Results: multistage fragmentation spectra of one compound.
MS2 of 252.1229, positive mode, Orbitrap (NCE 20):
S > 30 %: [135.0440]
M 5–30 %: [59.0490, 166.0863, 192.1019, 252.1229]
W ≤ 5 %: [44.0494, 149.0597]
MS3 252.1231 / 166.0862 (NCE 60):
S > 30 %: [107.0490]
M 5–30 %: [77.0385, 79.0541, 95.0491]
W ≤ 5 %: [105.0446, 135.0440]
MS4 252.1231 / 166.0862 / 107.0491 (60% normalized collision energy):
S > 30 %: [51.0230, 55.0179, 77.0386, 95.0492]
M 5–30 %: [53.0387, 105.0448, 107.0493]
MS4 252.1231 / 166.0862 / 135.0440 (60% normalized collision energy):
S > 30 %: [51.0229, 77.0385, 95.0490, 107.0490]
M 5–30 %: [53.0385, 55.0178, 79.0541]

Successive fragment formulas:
C13H18NO4+, minus C4H6O2 gives C9H12NO2+, minus C2H5NO gives C7H7O+
C13H18NO4+, minus C4H6O2 gives C9H12NO2+, minus CH5N gives C8H7O2+
- PRECURSOR_TYPE: [M+H]+
- Elemental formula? C13H17NO4
- Identify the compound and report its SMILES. C(=O)(C(C)OC)N(C)Cc1ccc(C(=O)O)cc1
